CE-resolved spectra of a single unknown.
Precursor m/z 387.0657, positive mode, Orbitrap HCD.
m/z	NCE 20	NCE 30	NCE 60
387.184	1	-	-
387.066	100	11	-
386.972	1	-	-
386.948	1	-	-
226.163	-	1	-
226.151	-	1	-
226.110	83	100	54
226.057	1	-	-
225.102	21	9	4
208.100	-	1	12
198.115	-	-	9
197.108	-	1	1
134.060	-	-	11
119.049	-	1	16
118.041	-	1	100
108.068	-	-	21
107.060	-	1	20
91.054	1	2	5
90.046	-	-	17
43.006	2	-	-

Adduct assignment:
[M+H]+
Write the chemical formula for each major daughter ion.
226.110 C14H14N2O+; 225.102 C14H13N2O+; 208.100 C14H12N2+; 134.060 C8H8NO+; 119.049 C8H7O+; 108.068 C6H8N2+; 107.060 C6H7N2+; 90.046 C7H6+
Formula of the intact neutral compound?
C20H16Cl2N2O2
Title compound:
4-[(2,5-dichlorophenoxy)methyl]-N-(pyridin-2-ylmethyl)benzamide
Structure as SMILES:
O=C(NCc1ccccn1)c1ccc(COc2cc(Cl)ccc2Cl)cc1
